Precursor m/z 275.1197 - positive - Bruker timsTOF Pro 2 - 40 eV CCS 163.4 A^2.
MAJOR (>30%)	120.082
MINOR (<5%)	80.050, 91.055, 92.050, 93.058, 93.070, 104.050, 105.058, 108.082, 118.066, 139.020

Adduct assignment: [M+H]+
Monoisotopic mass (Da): 274.1118
Chemical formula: C15H15FN2O2
Which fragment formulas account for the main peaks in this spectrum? 139.020 C7H4FO2+
Structure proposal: N(CC(C)c1ccncc1)C(=O)c1cc(F)ccc1O
